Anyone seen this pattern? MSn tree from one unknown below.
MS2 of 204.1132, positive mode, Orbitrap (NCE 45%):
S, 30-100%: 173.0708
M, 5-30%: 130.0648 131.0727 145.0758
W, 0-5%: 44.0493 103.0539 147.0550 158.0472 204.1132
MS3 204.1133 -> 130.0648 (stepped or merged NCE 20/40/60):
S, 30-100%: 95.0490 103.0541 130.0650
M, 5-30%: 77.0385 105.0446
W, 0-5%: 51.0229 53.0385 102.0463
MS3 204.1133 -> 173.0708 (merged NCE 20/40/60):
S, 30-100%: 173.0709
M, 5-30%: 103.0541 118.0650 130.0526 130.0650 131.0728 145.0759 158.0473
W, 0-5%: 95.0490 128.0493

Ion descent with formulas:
C11H14N3O+ -(CH5N)-> C10H9N2O+
What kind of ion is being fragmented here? [M+H]+. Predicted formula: C11H13N3O. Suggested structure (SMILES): c1ccc2c3c1[nH]c(=O)n3CC(NC)C2. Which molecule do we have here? Sumanirole.
